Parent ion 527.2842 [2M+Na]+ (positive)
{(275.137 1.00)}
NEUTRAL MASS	252.1474
FORMULA	C13H20N2O3
FRAGMENTS	275.137 C13H20N2NaO3+
RDBE	5
INSTRUMENT	Bruker timsTOF Pro 2
COLLISION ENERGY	20 eV
CCS	232.0
